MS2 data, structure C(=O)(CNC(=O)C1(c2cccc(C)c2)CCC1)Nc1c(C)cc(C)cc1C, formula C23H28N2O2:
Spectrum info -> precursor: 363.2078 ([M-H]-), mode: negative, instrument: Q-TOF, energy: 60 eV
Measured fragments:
m/z = 117.0717 131.0514 134.0975 144.0820 156.0805 160.0758 172.0754 200.0712
Intensity = 2 7 100 5 16 10 7 3
